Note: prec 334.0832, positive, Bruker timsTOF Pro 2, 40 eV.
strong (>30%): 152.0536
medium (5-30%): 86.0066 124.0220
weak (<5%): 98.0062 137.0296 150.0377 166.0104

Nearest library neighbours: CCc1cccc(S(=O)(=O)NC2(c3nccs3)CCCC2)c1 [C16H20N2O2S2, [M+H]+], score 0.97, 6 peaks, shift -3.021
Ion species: [M+H]+
So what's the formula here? C16H13F2N3OS
Composition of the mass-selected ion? C16H14F2N3OS+
Assign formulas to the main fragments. 124.0220 C6H6NS+
Please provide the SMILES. N#Cc1cc(F)c(C(=O)NC2(c3nccs3)CCCC2)c(F)c1
